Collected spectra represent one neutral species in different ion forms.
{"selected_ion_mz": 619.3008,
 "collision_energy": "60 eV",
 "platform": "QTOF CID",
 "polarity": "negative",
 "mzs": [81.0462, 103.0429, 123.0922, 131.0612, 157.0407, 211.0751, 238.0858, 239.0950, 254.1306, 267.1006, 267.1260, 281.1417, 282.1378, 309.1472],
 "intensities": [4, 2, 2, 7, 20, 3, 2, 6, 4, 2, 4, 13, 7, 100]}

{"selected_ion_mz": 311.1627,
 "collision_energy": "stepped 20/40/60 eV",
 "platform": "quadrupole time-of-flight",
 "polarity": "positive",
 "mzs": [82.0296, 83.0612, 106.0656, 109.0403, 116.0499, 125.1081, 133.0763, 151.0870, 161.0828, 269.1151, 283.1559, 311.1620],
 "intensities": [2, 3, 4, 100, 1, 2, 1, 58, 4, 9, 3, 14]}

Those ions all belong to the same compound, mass 310.1540 from 619.3008 as [2M-H]-, 310.1554 from 311.1627 as [M+H]+.
Molecular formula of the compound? C16H18N6O
Note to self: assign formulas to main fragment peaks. from the [M+H]+ precursor, 269.1151 C13H13N6O+; 161.0828 C8H9N4+; 151.0870 C8H11N2O+; 109.0403 C5H5N2O+; 106.0656 C7H8N+
Resolved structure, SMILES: Cc1nn(C(C)C)cc1C(=O)Nc1cccc(-c2cn[nH]n2)c1
